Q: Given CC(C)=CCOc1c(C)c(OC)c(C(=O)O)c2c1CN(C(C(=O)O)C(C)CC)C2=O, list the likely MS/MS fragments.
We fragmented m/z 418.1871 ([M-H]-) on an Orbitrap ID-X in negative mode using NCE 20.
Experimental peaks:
190.050: 50 "C10H8NO3-" | 204.066: 58 "C11H10NO3-" | 218.081: 8 | 232.097: 52 | 234.040: 74 "C11H8NO5-" | 246.112: 33 "C14H16NO3-" | 261.136: 47 | 262.070: 5 "C13H12NO5-" | 262.143: 38 "C15H20NO3-" | 276.086: 68 "C14H14NO5-" | 290.102: 13 "C15H16NO5-" | 305.125: 100 "C16H19NO5-" | 306.133: 61 "C16H20NO5-" | 330.206: 21 "C20H28NO3-" | 350.123: 4 "C17H20NO7-" | 372.185: 6 | 374.195: 36 "C21H28NO5-" | 418.185: 17 "C22H28NO7-"
